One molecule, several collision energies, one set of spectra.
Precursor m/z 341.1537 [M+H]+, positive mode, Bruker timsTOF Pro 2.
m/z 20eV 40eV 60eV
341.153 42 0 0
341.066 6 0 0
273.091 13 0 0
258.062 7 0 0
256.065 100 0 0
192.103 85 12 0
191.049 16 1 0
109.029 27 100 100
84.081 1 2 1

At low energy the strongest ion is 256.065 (C11H14NO4S+), but at high energy 109.029 (C6H5O2+) outgrows it.
Major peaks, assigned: 273.091 C11H17N2O4S+; 256.065 C11H14NO4S+; 192.103 C11H14NO2+; 109.029 C6H5O2+. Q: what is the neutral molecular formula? C16H24N2O4S. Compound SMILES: Cc1ccc(C(=O)N2CCCC(S(=O)(=O)NC3CCCC3)C2)o1.
